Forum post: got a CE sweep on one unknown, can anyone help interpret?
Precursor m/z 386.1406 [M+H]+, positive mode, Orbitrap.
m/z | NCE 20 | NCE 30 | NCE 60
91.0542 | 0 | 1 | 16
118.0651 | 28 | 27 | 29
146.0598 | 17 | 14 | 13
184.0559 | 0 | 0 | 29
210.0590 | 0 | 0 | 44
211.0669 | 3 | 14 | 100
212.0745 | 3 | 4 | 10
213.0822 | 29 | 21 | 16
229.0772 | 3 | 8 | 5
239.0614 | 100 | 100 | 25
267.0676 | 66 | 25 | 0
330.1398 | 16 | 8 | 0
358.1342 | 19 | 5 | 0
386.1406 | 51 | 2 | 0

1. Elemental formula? C22H16FN5O
2. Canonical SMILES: O=C(c1nnn(-c2ccccc2F)c1-c1ccccn1)N1CCc2ccccc21
